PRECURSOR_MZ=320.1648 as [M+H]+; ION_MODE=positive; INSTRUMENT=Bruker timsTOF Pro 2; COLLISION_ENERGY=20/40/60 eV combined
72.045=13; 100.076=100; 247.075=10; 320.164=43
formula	C13H25N3O4S
smiles	CCN(CC)C(=O)NC1CS(=O)(=O)CC1N1CCOCC1
